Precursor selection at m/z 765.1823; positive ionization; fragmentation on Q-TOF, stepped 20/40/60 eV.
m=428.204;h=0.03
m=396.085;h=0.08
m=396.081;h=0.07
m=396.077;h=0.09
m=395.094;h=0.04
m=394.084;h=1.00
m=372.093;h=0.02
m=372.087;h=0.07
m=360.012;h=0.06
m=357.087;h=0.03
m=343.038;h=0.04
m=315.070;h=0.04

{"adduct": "[2M+Na]+", "neutral_mass": "371.0949", "formula": "C18H15ClFN5O", "fragments": "394.084 C18H15ClFN5NaO+", "rdbe": "13"}
